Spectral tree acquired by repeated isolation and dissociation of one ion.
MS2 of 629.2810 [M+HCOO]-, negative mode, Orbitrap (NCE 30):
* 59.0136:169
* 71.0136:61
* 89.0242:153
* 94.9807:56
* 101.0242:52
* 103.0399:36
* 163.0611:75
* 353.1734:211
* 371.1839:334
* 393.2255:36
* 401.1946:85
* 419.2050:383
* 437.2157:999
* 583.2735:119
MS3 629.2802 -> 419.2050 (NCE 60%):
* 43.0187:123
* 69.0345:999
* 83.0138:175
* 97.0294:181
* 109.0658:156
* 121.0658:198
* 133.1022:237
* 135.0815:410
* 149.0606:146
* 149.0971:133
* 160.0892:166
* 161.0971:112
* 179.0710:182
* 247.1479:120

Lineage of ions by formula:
C30H45O14- -(C7H14O7)-> C23H31O7-
FORMULA	C29H44O12
CLASS	Steroid lactones
SMILES	CC1OC(OC2CC(O)C3(CO)C4C(O)CC5(C)C(C6=CC(=O)OC6)CCC5(O)C4CCC3(O)C2)C(O)C(O)C1O
NAME	ouabain
